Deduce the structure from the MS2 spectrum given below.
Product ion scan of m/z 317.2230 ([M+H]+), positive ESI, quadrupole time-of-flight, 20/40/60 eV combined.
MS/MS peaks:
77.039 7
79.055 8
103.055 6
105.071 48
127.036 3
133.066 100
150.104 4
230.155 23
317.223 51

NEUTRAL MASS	316.2151
PRECURSOR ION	C19H29N2O2+
NEUTRAL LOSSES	C4H9NO (morpholine) to 230.155
FORMULA	C19H28N2O2
GROUPS	amide, tertiary amine, benzene ring, morpholine
SMILES	Cc1cccc(C(=O)N2CCCC(N3CCOCC3)CC2)c1C
